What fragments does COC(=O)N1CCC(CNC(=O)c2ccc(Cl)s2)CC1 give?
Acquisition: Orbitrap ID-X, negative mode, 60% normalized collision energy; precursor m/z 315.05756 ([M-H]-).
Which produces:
mz | Rel. Int. | assignment
41.99802 | 0.06 | CNO-
80.97984 | 0.86 | C4HS-
116.95652 | 1.00 | C4H2ClS-
125.03493 | 0.04 | 
